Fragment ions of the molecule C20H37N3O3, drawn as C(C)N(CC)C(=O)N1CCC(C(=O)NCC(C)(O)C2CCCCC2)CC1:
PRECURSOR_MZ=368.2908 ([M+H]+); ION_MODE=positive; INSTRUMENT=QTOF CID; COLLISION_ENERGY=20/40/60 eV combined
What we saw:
ABUNDANT, over 30%: [112.0760 [C6H10NO+],350.2808 [C20H36N3O2+],368.2914 [C20H38N3O3+],100.0760 [C5H10NO+],277.1913 [C16H25N2O2+]]
LESS ABUNDANT, 5 to 30%: [84.0808 [C5H10N+],155.0822 [C7H11N2O2+],72.0444 [C3H6NO+],211.1450 [C11H19N2O2+],81.0699 [C6H9+],123.1174 [C9H15+],233.2016 [C15H25N2+]]
Ion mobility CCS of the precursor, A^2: 195.0
